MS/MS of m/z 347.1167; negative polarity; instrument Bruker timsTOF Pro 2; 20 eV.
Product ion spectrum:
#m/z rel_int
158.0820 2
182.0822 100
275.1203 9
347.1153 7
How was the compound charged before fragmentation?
[M-H]-
Formula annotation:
C16H17FN4O4
Top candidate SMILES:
O=C(O)CN(C(=O)c1cn(-c2ccc(F)cc2)nn1)C1CCOCC1
Compound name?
2-{1-[1-(4-fluorophenyl)-1H-1,2,3-triazol-4-yl]-N-(oxan-4-yl)formamido}acetic acid
